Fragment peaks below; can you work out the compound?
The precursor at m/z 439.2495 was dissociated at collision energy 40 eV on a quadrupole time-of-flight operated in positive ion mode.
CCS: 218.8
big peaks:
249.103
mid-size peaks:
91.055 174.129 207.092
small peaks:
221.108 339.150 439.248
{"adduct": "[M+H]+", "formula": "C28H30N4O", "groups": "amide; tertiary amine; benzene ring; piperidine; imidazole", "smiles": "O=C(CCc1nc2ccccc2n1-c1ccccc1)NC1CCN(Cc2ccccc2)CC1"}
